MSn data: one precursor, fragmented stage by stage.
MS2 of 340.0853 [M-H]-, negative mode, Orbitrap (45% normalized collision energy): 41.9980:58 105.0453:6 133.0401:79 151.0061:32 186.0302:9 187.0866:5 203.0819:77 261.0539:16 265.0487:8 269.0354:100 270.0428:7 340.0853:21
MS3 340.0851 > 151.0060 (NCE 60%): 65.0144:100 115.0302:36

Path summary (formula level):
C18H15ClN3O2- -(C11H11NO2)-> C7H4ClN2-
Which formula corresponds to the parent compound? C18H16ClN3O2. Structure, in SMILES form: CC(C)C(=O)Nc1ccc(-c2nc(-c3ccc(Cl)cc3)no2)cc1.
